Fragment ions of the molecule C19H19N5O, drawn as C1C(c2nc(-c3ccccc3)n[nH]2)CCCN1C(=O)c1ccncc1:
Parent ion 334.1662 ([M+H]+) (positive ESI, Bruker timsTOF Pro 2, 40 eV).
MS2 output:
78.0339:36 = C5H4N+
80.0494:9 = C5H6N+
106.0291:100 = C6H4NO+
172.0868:8 = C10H10N3+
198.1026:6 = C12H12N3+
200.1180:7 = C12H14N3+
212.1185:38 = C13H14N3+
227.1296:26 = C13H15N4+
334.1664:22 = C19H20N5O+
CCS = 179.4
